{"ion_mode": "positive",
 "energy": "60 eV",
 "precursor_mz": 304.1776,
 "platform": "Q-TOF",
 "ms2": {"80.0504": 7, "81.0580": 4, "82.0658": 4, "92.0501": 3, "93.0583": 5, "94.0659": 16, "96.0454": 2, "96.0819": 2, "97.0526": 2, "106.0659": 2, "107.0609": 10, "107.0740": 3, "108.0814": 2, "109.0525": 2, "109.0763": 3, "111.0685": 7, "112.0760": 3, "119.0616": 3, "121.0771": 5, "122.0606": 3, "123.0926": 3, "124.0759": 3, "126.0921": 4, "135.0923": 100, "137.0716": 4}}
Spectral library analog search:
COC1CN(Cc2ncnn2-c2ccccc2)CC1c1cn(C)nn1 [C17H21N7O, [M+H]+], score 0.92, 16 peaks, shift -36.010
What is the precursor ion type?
[M+H]+
Formulas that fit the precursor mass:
C15H21N5O2 (+2.6 ppm), C14H26ClN3O2 (-3.4 ppm), C9H23F2N5O4 (-4.9 ppm); 14 CHNOPSFCl formulas within 10 ppm
State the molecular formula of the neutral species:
C15H21N5O2
Give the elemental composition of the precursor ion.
C15H22N5O2+
What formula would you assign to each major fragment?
135.0923 C8H11N2+, 121.0771 C7H9N2+, 107.0609 C6H7N2+, 94.0659 C6H8N+, 80.0504 C5H6N+
Structural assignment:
COC1CN(Cc2ncc(C3CC3)o2)CC1c1cn(C)nn1
